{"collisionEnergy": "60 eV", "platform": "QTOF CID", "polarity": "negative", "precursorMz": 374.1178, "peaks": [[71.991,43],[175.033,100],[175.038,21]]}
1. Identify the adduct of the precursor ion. [M-H]-
2. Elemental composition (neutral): C18H21N3O4S
3. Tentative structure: COC(=O)CC1(NC(=O)Nc2ncc(-c3ccccc3)s2)CCOCC1
